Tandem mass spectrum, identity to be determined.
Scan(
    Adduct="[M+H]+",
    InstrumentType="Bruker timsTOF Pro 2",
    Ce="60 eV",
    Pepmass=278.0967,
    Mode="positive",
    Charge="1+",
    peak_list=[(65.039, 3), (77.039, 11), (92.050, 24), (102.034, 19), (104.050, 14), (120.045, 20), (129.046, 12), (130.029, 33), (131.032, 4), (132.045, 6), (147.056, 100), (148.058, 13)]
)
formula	C13H15N3O2S
smiles	CSCC(=O)N(C)Cc1nc2ccccc2c(=O)[nH]1
